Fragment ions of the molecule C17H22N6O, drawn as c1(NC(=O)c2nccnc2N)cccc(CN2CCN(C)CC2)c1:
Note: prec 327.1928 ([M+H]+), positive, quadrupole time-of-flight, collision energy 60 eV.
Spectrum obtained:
INTENSE (30-100%): 94.041, 132.046, 155.061, 157.075, 182.072, 183.070, 184.086, 210.068
MODERATE (5-30%): 142.055, 159.057, 169.065, 185.085
